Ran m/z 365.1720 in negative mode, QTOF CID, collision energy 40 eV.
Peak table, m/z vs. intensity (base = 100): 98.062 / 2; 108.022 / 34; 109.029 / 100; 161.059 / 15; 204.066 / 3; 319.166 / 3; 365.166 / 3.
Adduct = [M+HCOO]-
Formula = C17H24N2O4
Groups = alcohol, urea, benzene ring, piperidine
Smiles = CC1(O)CCCN(C(=O)NCCC2COc3ccccc3O2)C1
Name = N-[2-(2,3-dihydro-1,4-benzodioxin-2-yl)ethyl]-3-hydroxy-3-methylpiperidine-1-carboxamide
